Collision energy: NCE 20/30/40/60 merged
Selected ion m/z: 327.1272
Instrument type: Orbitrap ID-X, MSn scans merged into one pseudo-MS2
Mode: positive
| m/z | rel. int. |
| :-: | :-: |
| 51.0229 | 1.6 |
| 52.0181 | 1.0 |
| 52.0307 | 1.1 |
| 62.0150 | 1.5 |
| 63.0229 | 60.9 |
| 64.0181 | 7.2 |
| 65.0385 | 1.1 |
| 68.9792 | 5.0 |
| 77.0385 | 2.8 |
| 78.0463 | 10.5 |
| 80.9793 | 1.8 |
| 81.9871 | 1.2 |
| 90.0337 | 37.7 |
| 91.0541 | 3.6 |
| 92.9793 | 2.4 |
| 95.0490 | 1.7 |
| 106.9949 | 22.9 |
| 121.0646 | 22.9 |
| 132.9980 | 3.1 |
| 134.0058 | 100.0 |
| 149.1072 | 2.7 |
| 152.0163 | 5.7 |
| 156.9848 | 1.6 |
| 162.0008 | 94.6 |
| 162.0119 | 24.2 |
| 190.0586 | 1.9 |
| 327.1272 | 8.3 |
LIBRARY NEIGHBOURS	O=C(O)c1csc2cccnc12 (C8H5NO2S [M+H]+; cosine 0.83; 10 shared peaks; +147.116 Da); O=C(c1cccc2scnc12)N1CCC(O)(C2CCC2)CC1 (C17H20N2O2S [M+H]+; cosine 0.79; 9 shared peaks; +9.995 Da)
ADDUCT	[M+H]+
NEUTRAL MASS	326.1201
FORMULA	C17H18N4OS
FRAGMENTS	162.0008 C8H4NOS+; 134.0058 C7H4NS+; 132.9980 C7H3NS+; 90.0337 C6H4N+; 64.0181 C4H2N+; 63.0229 C5H3+
GROUPS	amide, benzene ring, piperidine, pyrazole, thiazole
SMILES	Cn1cc(C2CCCN(C(=O)c3ccc4ncsc4c3)C2)cn1
